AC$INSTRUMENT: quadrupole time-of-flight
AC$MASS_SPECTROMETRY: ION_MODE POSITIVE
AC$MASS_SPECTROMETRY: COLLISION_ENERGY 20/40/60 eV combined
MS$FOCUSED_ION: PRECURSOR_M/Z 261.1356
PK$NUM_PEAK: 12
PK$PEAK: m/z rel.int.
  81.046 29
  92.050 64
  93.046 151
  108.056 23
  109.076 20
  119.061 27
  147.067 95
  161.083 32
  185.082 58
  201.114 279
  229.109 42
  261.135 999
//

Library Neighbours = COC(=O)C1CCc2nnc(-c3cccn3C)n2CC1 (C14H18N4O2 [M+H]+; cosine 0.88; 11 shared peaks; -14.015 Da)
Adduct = [M+H]+
Candidate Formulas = C8H19F3N4S (+0.3 ppm), C13H16N4O2 (+3.8 ppm), C13H24OS2 (+5.6 ppm), C10H20ClF3N2 (+6.2 ppm), C10H20N4O2S (-9.1 ppm); 12 CHNOPSFCl formulas within 10 ppm
Formula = C13H16N4O2
Precursor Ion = C13H17N4O2+
Fragments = 229.109 C12H13N4O+, 201.114 C11H13N4+, 185.082 C10H9N4+, 161.083 C8H9N4+, 147.067 C7H7N4+, 93.046 C5H5N2+
Groups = ester; methoxy
Smiles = COC(=O)C1CCc2nnc(-c3ccc[nH]3)n2CC1
